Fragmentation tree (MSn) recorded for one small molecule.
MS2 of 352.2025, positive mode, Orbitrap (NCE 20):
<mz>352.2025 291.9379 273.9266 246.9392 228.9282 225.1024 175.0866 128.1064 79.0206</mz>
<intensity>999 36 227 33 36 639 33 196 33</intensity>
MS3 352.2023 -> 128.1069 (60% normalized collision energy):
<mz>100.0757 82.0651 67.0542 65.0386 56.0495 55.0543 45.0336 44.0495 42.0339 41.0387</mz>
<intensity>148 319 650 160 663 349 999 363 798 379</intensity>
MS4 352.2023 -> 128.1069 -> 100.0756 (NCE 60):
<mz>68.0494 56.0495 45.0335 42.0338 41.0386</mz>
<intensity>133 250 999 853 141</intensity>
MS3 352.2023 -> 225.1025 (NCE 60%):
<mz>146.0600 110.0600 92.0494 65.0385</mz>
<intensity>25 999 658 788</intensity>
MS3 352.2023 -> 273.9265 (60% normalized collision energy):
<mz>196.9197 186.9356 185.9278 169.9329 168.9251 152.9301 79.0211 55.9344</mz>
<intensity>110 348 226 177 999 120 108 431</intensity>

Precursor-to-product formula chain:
C21H26N3O2+ -(C14H12N2O)-> C7H14NO+ -(C2H4)-> C5H10NO+
C21H26N3O2+ -(C7H13NO)-> C14H13N2O+
adduct: [M+H]+
formula: C21H25N3O2
smiles: Cc1ccc(Cc2ccccn2)cc1NC(=O)N1CCOC2(CCC2)C1
